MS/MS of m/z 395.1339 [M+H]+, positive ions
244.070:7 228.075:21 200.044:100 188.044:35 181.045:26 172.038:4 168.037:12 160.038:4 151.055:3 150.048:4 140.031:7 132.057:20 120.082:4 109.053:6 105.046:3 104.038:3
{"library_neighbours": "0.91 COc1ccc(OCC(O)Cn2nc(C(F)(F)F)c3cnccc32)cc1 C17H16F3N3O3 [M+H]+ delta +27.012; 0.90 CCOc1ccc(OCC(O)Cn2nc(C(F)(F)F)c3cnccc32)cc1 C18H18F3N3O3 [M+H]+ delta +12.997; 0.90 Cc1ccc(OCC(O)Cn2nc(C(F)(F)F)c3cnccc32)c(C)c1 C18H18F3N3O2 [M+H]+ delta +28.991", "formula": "C18H17F3N4O3", "rdbe": "11", "smiles": "CC(=O)Nc1ccc(OCC(O)Cn2nc(C(F)(F)F)c3cnccc32)cc1", "instrument": "Bruker timsTOF Pro 2", "collision_energy": "60 eV", "ccs": "176.5"}
